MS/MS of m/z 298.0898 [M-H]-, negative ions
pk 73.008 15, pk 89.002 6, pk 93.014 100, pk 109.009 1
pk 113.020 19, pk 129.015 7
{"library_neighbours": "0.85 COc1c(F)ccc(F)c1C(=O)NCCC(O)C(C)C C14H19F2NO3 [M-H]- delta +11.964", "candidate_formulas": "C14H15F2NO4 (+0.5 ppm), C10H14FN7OS (+2.1 ppm), C12H12F3N5O (-7.8 ppm); 38 CHNOPSFCl formulas within 10 ppm", "formula": "C14H15F2NO4", "fragments": "113.020 C6H3F2-; 93.014 C6H2F-", "smiles": "COc1c(F)ccc(F)c1C(=O)N1CCCC1CC(=O)O", "instrument": "Bruker timsTOF Pro 2", "collision_energy": "60 eV", "ccs": "174.6"}
